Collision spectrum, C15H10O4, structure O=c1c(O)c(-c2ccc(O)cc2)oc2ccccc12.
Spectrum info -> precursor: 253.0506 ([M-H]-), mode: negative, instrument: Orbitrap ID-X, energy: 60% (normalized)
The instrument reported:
41.0031 <2> 77.0395 <5>[C6H5-] 91.0189 <4>[C6H3O-] 92.0267 <6>[C6H4O-] 93.0344 <3>[C6H5O-] 95.0502 <30>[C6H7O-] 105.0345 <4> 108.0215 <3> 121.0295 <48> 123.0451 <61> 132.0214 <3>[C8H4O2-] 133.0294 <4>[C8H5O2-] 141.0709 <3> 143.0503 <2> 167.0501 <6> 169.0659 <17> 195.0448 <20> 196.0527 <11> 197.0604 <100>
